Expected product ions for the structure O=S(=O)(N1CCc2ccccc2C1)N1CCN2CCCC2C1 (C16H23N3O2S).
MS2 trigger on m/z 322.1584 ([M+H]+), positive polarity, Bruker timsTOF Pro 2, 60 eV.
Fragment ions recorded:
Tall (> 30 %): 82.0655 [C5H8N+] 84.0811 [C5H10N+] 96.0813 [C6H10N+] 123.0923 [C7H11N2+]. Medium (5–30 %): 68.0498 [C4H6N+] 80.0500 [C5H6N+] 81.0574 [C5H7N+] 94.0655 [C6H8N+] 95.0609 [C5H7N2+] 97.0765 [C5H9N2+] 125.1079 [C7H13N2+] 132.0810 [C9H10N+].
